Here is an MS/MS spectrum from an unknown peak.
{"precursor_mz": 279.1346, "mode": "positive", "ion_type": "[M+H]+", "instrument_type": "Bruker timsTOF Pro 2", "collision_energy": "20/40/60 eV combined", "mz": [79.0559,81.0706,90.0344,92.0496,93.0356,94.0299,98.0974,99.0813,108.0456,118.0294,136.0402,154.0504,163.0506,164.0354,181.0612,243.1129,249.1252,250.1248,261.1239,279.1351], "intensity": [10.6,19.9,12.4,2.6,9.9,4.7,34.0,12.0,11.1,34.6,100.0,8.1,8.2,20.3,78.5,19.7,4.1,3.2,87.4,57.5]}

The [M+H]+ assignment implies a neutral mass of 279.1346 - 1.0073 = 278.1273 Da.
My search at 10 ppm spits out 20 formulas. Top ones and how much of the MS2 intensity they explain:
C14H18N2O4 +2.4 ppm, 93%
C12H20F2N2OS +3.2 ppm, 65%
C9H19ClN6O2 +5.5 ppm, 61%
C8H19N6O3P +6.1 ppm, 63%
C12H15FN6O -6.5 ppm, 58%
Discriminating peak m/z 136.0402: C14H18N2O4 explains as C7H6NO2+; C12H20F2N2OS has no candidate.
C14H18N2O4 is favoured by the fragmentation data (+2.4 ppm; RDBE 7).
Fragments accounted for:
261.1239 C14H17N2O3+, loss of water (H2O)
243.1129 C14H15N2O2+, loss of two waters (H4O2)
181.0612 C8H9N2O3+, loss of C6H10O
164.0354 C8H6NO3+, loss of C6H13NO
136.0402 C7H6NO2+, loss of C7H13NO2
118.0294 C7H4NO+, loss of C7H15NO3
98.0974 C6H12N+, loss of C8H7NO4
90.0344 C6H4N+, loss of C8H15NO4
81.0706 C6H9+, loss of C8H10N2O4
Substructures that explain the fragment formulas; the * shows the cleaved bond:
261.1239 *C(=O)c1ccc(C(=O)NC2CCOC2(C)C)nc1C
181.0612 *NC(=O)c1ccc(C(=O)O)c(C)n1
164.0354 *C(=O)c1ccc(C(=O)O)c(C)n1
136.0402 *c1ccc(C(=O)O)c(C)n1
Output: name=6-[(2,2-dimethyloxolan-3-yl)carbamoyl]-2-methylpyridine-3-carboxylic acid; formula=C14H18N2O4; smiles=Cc1nc(C(=O)NC2CCOC2(C)C)ccc1C(=O)O
Note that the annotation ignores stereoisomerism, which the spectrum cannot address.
